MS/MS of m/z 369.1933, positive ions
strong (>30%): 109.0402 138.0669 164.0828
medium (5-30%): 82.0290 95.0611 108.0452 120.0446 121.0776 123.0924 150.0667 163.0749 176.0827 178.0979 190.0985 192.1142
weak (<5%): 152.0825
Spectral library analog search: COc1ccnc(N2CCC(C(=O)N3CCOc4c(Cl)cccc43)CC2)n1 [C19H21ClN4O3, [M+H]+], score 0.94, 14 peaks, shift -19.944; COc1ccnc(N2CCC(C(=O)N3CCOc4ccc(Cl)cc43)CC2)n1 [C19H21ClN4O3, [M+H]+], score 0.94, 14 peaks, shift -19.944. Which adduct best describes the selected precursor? [M+H]+. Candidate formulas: C12H26ClFN8O2 (+2.4 ppm), C14H26F2N4O5 (-3.0 ppm), C20H24N4O3 (+3.2 ppm); 57 CHNOPSFCl formulas within 10 ppm. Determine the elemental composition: C20H24N4O3. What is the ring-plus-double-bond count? 11. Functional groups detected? amide, methoxy, benzene ring, piperidine, pyrimidine. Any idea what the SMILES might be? COc1ccnc(N2CCC(C(=O)N3c4ccccc4OCC3C)CC2)n1. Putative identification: 4-[1-(4-methoxypyrimidin-2-yl)piperidine-4-carbonyl]-3-methyl-3,4-dihydro-2H-1,4-benzoxazine. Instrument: Bruker timsTOF Pro 2. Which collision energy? 60 eV. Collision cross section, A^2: 189.5.
